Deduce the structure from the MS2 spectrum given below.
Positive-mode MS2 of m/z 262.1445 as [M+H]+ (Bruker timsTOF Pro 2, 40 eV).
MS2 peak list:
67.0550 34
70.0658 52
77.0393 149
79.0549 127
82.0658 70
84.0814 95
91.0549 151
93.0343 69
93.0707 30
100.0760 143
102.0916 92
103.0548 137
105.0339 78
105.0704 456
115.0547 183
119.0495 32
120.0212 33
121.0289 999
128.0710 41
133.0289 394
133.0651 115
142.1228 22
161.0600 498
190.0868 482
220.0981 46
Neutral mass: 261.1365
Annotate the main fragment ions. 190.0868 C11H12NO2+, 161.0600 C10H9O2+, 133.0289 C8H5O2+, 121.0289 C7H5O2+, 105.0704 C8H9+
Looking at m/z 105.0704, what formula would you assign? C8H9+
What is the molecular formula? C15H19NO3
Detected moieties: amide, alcohol, benzene ring, pyrrolidine
SMILES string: C1(CO)CCN(C(=O)c2ccccc2OCC=C)C1
